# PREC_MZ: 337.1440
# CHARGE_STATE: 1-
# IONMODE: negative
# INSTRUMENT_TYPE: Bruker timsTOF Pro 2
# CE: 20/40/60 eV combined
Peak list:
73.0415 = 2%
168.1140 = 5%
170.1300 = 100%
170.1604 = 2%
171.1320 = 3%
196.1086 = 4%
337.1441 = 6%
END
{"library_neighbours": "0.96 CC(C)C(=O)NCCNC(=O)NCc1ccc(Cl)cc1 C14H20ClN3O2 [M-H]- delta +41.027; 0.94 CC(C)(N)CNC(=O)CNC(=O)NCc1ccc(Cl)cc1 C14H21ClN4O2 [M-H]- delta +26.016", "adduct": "[M-H]-", "formula": "C16H23ClN4O2", "fragments": "196.1086 C9H14N3O2-, 170.1300 C8H16N3O-, 168.1140 C8H14N3O-", "groups": "amide, secondary amine, urea, benzene ring, piperidine, aryl chloride", "smiles": "O=C(CNC(=O)NCc1ccc(Cl)cc1)NCC1CCNCC1", "name": "2-({[(4-chlorophenyl)methyl]carbamoyl}amino)-N-[(piperidin-4-yl)methyl]acetamide"}
